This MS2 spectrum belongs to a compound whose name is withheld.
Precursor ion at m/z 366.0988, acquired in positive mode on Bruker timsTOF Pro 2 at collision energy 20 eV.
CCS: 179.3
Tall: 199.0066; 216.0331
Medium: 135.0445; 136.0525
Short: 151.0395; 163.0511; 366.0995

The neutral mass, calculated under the [M+H]+ assumption, is 366.0988 - 1.0073 = 365.0915 Da.
Accurate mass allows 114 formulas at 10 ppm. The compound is C15H18F3NO4S (+1.8 ppm, 6 rings plus double bonds).
Assigned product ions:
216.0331 C8H10NO4S+, loss of C7H9F3
199.0066 C8H7O4S+, loss of C7H12F3N
135.0445 C8H7O2+, loss of C7H12F3NO2S
Answer: N-[4-(trifluoromethyl)cyclohexyl]-2,3-dihydro-1,4-benzodioxine-6-sulfonamide; C15H18F3NO4S; O=S(=O)(NC1CCC(C(F)(F)F)CC1)c1ccc2c(c1)OCCO2
